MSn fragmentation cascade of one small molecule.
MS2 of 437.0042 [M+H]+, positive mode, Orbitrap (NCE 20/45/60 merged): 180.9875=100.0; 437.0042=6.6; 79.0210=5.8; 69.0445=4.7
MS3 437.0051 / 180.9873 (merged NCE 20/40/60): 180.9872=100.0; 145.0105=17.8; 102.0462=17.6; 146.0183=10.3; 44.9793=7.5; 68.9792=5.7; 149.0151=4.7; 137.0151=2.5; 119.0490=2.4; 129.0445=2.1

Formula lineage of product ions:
C20H16Cl3N2OS+, minus C11H10Cl2N2O gives C9H6ClS+
Elemental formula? C20H15Cl3N2OS
Please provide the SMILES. Clc1ccc(C(Cn2ccnc2)OCc2csc3c(Cl)cccc23)c(Cl)c1
Any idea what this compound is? Sertaconazole
